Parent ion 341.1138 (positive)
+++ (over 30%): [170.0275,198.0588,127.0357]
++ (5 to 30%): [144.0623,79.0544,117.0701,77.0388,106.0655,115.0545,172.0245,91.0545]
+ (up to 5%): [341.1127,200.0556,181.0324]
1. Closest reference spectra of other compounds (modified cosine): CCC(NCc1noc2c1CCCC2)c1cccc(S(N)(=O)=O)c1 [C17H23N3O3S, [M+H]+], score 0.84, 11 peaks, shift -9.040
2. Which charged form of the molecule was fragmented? [M+H]+
3. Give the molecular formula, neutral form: C16H18F2N2O2S
4. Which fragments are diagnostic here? 91.0545 = benzyl/tropylium; 77.0388 = phenyl
5. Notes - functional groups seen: secondary amine; sulfonamide; benzene ring; aryl fluoride
6. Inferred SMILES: CCC(NCc1cc(F)ccc1F)c1cccc(S(N)(=O)=O)c1
7. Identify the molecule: 3-(1-{[(2,5-difluorophenyl)methyl]amino}propyl)benzene-1-sulfonamide
8. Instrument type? Bruker timsTOF Pro 2
9. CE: stepped 20/40/60 eV
10. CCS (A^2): 178.7
